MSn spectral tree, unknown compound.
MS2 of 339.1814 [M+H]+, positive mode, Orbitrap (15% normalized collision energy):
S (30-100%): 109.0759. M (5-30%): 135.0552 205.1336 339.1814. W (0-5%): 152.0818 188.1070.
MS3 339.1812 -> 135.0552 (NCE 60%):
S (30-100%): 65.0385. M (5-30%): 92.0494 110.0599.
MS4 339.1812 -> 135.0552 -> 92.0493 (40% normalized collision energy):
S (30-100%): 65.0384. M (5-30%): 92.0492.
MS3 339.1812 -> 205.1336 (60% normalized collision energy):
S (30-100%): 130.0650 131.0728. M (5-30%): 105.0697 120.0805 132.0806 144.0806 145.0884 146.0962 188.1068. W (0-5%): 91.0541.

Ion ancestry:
C19H23N4O2+ -(C12H16N2O)-> C7H7N2O+ -(CHNO)-> C6H6N+
C19H23N4O2+ -(C7H6N2O)-> C12H17N2O+
What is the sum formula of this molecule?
C19H22N4O2
What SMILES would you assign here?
Cc1ccc(N2CC(NC(=O)NCc3ccccn3)CC2=O)cc1C
